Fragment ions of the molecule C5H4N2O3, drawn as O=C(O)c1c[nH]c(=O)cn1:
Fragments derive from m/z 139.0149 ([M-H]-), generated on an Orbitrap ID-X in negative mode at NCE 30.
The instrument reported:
41.998	24	CNO-
67.030	115	C3H3N2-
68.014	35
95.025	999	C4H3N2O-
139.015	48	C5H3N2O3-
